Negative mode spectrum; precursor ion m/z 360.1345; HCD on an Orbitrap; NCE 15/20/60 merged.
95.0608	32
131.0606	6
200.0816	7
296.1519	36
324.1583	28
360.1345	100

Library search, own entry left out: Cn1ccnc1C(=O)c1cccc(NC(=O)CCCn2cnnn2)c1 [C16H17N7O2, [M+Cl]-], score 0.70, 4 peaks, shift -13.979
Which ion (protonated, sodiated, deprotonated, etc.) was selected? [M+Cl]-
Neutral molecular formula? C16H19N7O
Proposed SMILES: C(Cn1nc(C)cc1C)NC(=O)c1ccc(C)c(-n2cnnn2)c1
Known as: EiM08-40251
